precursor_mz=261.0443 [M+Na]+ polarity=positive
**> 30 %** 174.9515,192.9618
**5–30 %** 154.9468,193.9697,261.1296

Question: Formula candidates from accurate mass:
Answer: C11H8F2N2O2 (-1.3 ppm), C6H14N4O2S2 (-3.1 ppm), C12H12FO2P (-3.4 ppm), C14H7FN2O (+3.5 ppm); 9 CHNOPSFCl formulas within 5 ppm
Question: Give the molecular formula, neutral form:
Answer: C11H8F2N2O2
Question: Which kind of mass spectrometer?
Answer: Orbitrap ID-X
Question: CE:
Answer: 30% (normalized)
